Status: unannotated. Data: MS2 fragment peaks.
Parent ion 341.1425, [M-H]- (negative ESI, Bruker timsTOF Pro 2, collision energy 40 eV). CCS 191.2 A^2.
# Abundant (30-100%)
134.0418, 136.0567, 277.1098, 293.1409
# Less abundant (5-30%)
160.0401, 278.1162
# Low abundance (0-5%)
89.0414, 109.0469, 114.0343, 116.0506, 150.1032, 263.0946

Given [M-H]-, one obtains M = 341.1425 + 1.0073 = 342.1498 Da.
Formula: C18H19FN4O2, +1.7 ppm, RDBE 11 (one of 55 candidates at 10 ppm).
Observed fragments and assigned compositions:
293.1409 C17H17N4O-, loss of CHFO
277.1098 C16H13N4O-, loss of C2H5FO
160.0401 C9H6NO2-, loss of C9H12FN3
136.0567 C8H7FN-, loss of C10H11N3O2
134.0418 C8H5FN-, loss of C10H13N3O2
109.0469 C7H6F-, loss of C11H12N4O2
Structural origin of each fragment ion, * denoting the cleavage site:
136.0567 *N1CCc2cccc(F)c21
134.0418 *N1CCc2cccc(F)c21
109.0469 *Cc1cccc(F)c1*
Correct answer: CC(C)(C)c1ncc(NC(=O)C(=O)N2CCc3cccc(F)c32)cn1 with formula C18H19FN4O2
